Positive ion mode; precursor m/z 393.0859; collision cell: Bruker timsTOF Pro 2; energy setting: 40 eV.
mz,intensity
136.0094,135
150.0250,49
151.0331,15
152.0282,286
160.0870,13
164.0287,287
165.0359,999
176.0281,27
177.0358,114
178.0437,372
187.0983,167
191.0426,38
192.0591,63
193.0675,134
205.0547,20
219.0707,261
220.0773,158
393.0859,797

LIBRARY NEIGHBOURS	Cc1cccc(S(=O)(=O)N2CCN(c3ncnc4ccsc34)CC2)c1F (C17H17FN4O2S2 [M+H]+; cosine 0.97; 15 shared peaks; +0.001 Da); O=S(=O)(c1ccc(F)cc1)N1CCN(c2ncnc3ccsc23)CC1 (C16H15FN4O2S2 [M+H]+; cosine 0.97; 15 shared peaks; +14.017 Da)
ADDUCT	[M+H]+
CANDIDATE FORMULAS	C11H23Cl2N4O5P (+0.8 ppm), C15H24Cl2F2O3S (-1.3 ppm), C17H23ClFO3PS (+2.1 ppm), C16H22ClFN2O2S2 (-2.3 ppm), C17H17FN4O2S2 (+2.4 ppm); 204 CHNOPSFCl formulas within 10 ppm
FORMULA	C17H17FN4O2S2
SMILES	Cc1ccc(S(=O)(=O)N2CCN(c3ncnc4ccsc34)CC2)c(F)c1
